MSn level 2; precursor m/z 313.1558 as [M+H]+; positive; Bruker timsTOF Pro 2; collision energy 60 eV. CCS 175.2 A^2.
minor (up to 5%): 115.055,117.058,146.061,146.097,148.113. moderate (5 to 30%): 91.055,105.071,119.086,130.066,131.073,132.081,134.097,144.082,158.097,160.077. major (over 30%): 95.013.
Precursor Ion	C18H21N2O3+
Formula	C18H20N2O3
Rdbe	10
Groups	amide, lactam, benzene ring, furan
Smiles	Cc1cc(C)c(N2CCC(NC(=O)c3ccoc3)C2=O)c(C)c1
